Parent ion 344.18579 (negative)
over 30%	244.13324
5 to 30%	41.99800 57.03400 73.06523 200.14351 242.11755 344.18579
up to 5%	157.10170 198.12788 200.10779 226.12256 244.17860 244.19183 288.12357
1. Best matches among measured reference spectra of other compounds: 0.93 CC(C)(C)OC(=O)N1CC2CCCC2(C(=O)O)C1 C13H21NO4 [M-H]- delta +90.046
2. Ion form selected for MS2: [M-H]-
3. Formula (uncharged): C20H27NO4
4. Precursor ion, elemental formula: C20H26NO4-
5. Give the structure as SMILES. CC(C)(C)OC(=O)N1CCC2(CC1)CC(CC(=O)O)c1ccccc12
6. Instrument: Orbitrap ID-X
7. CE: 45% (normalized)
